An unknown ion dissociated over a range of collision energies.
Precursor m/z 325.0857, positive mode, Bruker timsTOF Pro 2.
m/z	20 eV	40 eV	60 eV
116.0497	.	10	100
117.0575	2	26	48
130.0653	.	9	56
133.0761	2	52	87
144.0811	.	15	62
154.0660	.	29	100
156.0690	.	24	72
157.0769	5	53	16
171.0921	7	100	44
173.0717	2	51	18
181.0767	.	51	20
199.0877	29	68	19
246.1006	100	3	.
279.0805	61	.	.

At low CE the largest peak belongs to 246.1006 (C13H14N2O3+); by high CE, 154.0660 (C11H8N+) is largest.
Adduct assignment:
[M+H]+
Top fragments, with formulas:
279.0805 C13H15N2O3S+; 246.1006 C13H14N2O3+; 199.0877 C12H11N2O+; 181.0767 C12H9N2+; 173.0717 C10H9N2O+; 171.0921 C11H11N2+; 157.0769 C10H9N2+; 154.0660 C11H8N+
Neutral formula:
C14H16N2O5S
Write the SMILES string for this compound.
CS(=O)(=O)N1CCc2c(NC(=O)C3CC3C(=O)O)cccc21
Name:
2-[(1-methanesulfonyl-2,3-dihydro-1H-indol-4-yl)carbamoyl]cyclopropane-1-carboxylic acid
